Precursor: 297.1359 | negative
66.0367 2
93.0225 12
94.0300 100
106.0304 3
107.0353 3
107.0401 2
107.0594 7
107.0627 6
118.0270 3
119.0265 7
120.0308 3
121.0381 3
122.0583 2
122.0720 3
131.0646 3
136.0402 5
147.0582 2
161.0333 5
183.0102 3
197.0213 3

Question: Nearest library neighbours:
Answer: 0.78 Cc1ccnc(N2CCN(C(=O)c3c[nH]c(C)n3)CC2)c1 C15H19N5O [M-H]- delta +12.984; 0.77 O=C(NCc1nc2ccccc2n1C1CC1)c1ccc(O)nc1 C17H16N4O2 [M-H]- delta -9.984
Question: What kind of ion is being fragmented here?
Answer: [M-H]-
Question: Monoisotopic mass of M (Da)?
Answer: 298.1430
Question: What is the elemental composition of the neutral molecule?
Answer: C16H18N4O2
Question: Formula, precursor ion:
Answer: C16H17N4O2-
Question: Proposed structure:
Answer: Cc1ccnc(N2CCN(C(=O)c3cc[nH]c(=O)c3)CC2)c1
Question: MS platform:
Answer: Bruker timsTOF Pro 2
Question: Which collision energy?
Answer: 60 eV
Question: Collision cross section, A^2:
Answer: 183.5
